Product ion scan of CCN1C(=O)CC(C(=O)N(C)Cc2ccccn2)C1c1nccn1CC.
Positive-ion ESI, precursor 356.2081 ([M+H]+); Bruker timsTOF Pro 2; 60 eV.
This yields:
m/z 82.066 | abundance 63 | label C5H8N+
m/z 92.050 | abundance 36 | label C6H6N+
m/z 97.076 | abundance 28 | label C5H9N2+
m/z 110.061 | abundance 46 | label C6H8NO+
m/z 133.077 | abundance 39 | label C8H9N2+
m/z 135.092 | abundance 20 | label C8H11N2+
m/z 137.071 | abundance 21 | label C7H9N2O+
m/z 138.056 | abundance 100 | label C7H8NO2+
